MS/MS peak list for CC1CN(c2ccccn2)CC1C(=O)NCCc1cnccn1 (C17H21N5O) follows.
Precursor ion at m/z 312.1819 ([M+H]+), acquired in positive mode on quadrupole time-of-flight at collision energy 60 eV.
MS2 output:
+++ (>30%): 171.093 156.069 146.084 145.077 144.081 107.061 78.035. ++ (5-30%): 174.080 161.109 155.062 133.076 132.067 131.061 130.066 121.040 119.061 118.065 117.059 95.061 95.050.
